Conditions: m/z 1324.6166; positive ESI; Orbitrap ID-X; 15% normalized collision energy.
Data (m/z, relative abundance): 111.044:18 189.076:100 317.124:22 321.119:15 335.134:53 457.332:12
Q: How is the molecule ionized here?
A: [M+NH4]+
Q: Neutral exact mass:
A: 1306.5830
Q: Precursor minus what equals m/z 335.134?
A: C47H75NO21
Q: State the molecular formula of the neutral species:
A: C61H94O30
Q: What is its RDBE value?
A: 15
Q: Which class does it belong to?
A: Lipids and lipid-like molecules > Prenol lipids > Terpene glycosides
Q: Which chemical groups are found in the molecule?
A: carboxylic acid; ester; alcohol; glycoside
Q: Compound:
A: Herniariasaponin 7
Q: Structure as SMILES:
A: CC(=O)OC1C(C)OC(OC(=O)C23CCC(C)(C)CC2C2=CCC4C5(C)CC(O)C(OC6OC(C(=O)O)C(O)C(O)C6O)C(C)(C(=O)O)C5CCC4(C)C2(C)CC3)C(OC2OC(C)C(O)C(OC3OC(CO)C(O)C(O)C3O)C2O)C1OC1OCC(O)(CO)C1O
